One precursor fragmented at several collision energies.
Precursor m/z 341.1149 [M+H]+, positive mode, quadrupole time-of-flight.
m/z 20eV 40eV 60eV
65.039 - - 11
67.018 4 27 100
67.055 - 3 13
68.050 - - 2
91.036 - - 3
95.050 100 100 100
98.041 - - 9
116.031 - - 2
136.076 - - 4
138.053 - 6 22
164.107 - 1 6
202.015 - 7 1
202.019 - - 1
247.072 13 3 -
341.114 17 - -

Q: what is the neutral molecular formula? C13H19F3N2O3S. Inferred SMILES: CN(C)S(=O)(=O)C1CN(C(=O)C=C2CCC2)CC1C(F)(F)F.
